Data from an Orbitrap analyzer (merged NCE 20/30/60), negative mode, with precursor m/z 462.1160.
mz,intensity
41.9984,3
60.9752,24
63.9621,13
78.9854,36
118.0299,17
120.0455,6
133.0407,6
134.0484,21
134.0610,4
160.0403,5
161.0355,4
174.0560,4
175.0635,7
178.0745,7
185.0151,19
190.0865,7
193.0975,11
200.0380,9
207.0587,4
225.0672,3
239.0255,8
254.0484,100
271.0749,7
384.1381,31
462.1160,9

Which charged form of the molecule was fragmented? [M-H]-
Deduce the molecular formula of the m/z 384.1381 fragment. C20H22N3O3S-
Top-ranked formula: C21H25N3O5S2
How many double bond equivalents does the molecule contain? 11
Groups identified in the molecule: amide, methoxy, aniline nitrogen, sulfonamide, thioether, benzene ring
What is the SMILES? COc1ccc(N(C(C)C(=O)NN=Cc2ccc(OC3CSC3)cc2)S(C)(=O)=O)cc1
